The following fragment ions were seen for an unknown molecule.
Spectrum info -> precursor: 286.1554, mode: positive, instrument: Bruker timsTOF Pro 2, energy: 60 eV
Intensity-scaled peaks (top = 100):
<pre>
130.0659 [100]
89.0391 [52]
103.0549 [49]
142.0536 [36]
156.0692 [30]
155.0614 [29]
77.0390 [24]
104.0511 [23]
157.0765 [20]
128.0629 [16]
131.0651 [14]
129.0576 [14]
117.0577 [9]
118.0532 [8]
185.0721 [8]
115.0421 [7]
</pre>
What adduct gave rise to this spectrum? [M+H]+
Formula: C16H19N3O2
Proposed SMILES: COCC1(NC(=O)c2ccc(-n3cccn3)c(C)c2)CC1
